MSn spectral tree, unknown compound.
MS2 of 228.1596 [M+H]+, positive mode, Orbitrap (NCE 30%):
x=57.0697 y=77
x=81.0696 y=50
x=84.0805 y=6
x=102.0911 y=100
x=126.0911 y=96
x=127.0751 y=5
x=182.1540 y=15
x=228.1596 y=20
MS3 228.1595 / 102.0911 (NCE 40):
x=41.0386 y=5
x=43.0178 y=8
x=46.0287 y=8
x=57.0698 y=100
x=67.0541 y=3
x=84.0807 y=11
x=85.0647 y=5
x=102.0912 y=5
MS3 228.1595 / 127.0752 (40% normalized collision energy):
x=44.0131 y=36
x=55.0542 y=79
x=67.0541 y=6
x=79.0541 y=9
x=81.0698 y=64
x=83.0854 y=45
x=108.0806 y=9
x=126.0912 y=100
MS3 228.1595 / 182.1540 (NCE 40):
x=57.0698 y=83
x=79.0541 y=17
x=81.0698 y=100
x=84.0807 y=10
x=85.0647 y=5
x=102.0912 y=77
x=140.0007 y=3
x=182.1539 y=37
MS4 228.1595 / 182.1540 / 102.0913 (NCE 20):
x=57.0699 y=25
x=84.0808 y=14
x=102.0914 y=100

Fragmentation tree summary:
C12H22NO3+, minus C7H10O2 gives C5H12NO+
C12H22NO3+, minus C5H11NO gives C7H11O2+
C12H22NO3+, minus CH2O2 gives C11H20NO+, minus C6H8 gives C5H12NO+
Molecular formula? C12H21NO3. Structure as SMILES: CC(C)(C)C(=O)NC1CCC(C(=O)O)CC1.
